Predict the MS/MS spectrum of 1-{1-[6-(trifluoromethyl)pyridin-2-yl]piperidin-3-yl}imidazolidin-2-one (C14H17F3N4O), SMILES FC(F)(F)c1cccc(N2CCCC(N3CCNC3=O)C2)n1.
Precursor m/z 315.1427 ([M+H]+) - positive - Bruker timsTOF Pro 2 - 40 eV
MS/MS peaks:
99.0560 21 C4H7N2O+
146.0216 58 C6H3F3N+
155.0422 91
163.0486 27 C6H6F3N2+
173.0327 33 C7H4F3N2+
175.0484 924 C7H6F3N2+
181.0576 57 C9H7F2N2+
187.0484 34 C8H6F3N2+
201.0639 450 C9H8F3N2+
209.0887 40 C11H11F2N2+
227.0817 21 C11H10F3N2+
229.0952 999 C11H12F3N2+
CCS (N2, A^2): 163.9
